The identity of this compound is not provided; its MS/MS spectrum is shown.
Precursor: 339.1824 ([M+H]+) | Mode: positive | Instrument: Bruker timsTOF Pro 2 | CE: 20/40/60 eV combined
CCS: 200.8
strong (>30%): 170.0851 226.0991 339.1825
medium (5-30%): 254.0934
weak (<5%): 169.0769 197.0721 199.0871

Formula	C19H22N4O2
Smiles	O=C(NCC(=O)N1CCCCC1)c1ccc(Nc2ccncc2)cc1
